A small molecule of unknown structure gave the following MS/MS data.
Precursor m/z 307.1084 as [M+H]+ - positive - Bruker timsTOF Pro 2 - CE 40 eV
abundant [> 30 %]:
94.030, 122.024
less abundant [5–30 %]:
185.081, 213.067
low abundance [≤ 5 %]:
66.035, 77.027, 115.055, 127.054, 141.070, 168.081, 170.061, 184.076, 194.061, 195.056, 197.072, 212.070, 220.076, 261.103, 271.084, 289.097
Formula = C18H14N2O3
Smiles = c1cccc(Oc2ccccc2)c1NC(=O)c1cc[nH]c(=O)c1
